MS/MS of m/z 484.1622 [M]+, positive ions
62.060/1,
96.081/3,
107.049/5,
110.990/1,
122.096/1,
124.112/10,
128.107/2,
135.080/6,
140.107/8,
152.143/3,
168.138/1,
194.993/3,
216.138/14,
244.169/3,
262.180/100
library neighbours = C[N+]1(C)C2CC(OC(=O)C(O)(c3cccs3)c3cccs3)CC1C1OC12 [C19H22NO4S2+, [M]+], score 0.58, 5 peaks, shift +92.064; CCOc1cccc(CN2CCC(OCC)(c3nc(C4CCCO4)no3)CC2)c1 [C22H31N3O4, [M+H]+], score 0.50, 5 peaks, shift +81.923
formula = C26H30NO4S2+
name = Aclidinium
smiles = c1ccccc1OCCC[N+]12CCC(CC1)C(OC(=O)C(O)(c1cccs1)c1cccs1)C2
instrument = Orbitrap ID-X
collision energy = NCE 45
